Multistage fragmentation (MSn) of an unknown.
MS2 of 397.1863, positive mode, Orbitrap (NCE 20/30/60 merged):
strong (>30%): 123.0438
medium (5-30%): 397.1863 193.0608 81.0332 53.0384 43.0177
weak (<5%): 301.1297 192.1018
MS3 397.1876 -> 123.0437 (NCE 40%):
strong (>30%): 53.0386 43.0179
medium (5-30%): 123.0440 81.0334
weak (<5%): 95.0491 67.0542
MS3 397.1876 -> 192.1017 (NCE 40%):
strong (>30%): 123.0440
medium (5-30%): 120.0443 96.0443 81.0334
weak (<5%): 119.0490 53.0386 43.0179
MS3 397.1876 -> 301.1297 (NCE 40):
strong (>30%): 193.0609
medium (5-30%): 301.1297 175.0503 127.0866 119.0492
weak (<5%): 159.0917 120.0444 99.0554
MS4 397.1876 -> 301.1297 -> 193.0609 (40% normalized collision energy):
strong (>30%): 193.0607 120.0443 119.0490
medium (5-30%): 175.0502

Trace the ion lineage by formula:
C21H25N4O4+ -(C14H18N4O2)-> C7H7O2+
C21H25N4O4+ -(C10H11N3O2)-> C11H14NO2+
C21H25N4O4+ -(C6H8O)-> C15H17N4O3+
- Adduct: [M+H]+
- What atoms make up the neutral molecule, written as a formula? C21H24N4O4
- Can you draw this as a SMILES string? [nH]1nc(-c2ccc(C)o2)cc1C(=O)N(C)C1CCN(C(=O)c2cc(C)oc2C)C1
